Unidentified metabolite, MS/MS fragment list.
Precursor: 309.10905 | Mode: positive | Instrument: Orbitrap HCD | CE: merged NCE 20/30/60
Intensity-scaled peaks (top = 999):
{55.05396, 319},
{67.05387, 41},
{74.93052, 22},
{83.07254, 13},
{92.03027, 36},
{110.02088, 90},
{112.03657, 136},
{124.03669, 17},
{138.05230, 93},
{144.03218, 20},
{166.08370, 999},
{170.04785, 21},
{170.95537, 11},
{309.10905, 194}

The [M+H]+ assignment implies a neutral mass of 309.10905 - 1.0073 = 308.1018 Da.
Of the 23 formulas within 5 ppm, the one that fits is C12H16ClF3N4 (+0.7 ppm, RDBE 5).
Diagnostic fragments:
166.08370 C7H11F3N+, loss of C5H6ClN3
138.05230 C5H7F3N+, loss of C7H10ClN3
112.03657 C3H5F3N+, loss of C9H12ClN3
110.02088 C3H3F3N+, loss of C9H14ClN3
92.03027 C3H4F2N+, loss of C9H13ClFN3
67.05387 C5H7+, loss of C7H10ClF3N4
55.05396 C4H7+, loss of C8H10ClF3N4
Fragments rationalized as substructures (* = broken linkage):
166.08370 *C1CCN(CC(F)(F)F)CC1
The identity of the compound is CN(c1ncc(Cl)cn1)C1CCN(CC(F)(F)F)CC1, formula C12H16ClF3N4.
